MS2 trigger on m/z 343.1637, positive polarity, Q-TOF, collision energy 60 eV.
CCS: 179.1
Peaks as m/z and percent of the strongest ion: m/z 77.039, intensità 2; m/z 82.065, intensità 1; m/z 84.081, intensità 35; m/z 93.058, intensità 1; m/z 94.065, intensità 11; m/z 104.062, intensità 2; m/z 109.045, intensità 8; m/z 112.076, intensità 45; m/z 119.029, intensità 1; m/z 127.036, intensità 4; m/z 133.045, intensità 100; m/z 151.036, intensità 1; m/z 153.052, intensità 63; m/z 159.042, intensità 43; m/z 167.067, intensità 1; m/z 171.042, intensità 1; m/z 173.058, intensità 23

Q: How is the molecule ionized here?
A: [M+H]+
Q: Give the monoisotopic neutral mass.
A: 342.1555
Q: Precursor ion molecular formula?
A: C17H22F3N2O2+
Q: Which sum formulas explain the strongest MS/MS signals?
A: 159.042 C8H6F3+, 112.076 C6H10NO+, 84.081 C5H10N+
Q: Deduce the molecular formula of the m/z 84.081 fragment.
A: C5H10N+
Q: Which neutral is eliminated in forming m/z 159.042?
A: C9H16N2O2
Q: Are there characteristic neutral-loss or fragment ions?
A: 84.081 = tetrahydropyridinium (piperidine type); 77.039 = phenyl
Q: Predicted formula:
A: C17H21F3N2O2
Q: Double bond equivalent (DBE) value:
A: 7
Q: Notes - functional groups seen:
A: amide, benzene ring, piperidine, trifluoromethyl
Q: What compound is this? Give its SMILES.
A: CC(CC(=O)N1CCC(C(N)=O)CC1)c1ccc(C(F)(F)F)cc1
Q: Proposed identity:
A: 1-{3-[4-(trifluoromethyl)phenyl]butanoyl}piperidine-4-carboxamide
